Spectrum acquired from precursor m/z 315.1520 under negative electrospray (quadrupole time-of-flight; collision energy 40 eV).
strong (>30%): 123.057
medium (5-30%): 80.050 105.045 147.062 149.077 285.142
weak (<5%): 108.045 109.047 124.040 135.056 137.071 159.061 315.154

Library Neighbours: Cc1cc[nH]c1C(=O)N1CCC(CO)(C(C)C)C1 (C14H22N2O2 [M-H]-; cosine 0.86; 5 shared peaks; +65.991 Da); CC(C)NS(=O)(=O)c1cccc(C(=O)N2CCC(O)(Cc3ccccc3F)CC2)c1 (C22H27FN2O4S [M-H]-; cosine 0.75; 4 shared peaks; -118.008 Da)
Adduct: [M-H]-
Formula: C18H21FN2O2
Fragments: 285.142 C17H18FN2O-; 149.077 C10H10F-; 147.062 C10H8F-; 135.056 C7H7N2O-; 123.057 C6H7N2O-; 109.047 C7H6F-; 105.045 C6H5N2-; 80.050 C5H6N-
Neutral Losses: CH2O (formaldehyde) to 285.142
Smiles: Cc1cc[nH]c1C(=O)N1CCC(CO)(Cc2ccc(F)cc2)C1
